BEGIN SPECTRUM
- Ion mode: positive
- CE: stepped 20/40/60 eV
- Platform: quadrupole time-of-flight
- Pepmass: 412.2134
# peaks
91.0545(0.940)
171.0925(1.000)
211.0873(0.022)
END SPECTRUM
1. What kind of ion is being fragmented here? [M+H]+
2. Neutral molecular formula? C25H25N5O
3. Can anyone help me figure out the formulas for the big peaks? 171.0925 C11H11N2+; 91.0545 C7H7+
4. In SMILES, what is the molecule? CN(Cc1cnn(Cc2ccccc2)c1)C(=O)c1cc(C2CC2)nn1-c1ccccc1
